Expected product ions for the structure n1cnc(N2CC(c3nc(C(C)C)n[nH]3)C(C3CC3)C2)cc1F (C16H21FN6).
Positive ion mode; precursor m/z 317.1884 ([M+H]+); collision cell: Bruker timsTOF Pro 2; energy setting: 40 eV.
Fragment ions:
112.088 | 56; 126.047 | 53; 138.103 | 53; 150.104 | 75; 164.063 | 64; 192.150 | 100; 204.150 | 42; 206.110 | 45
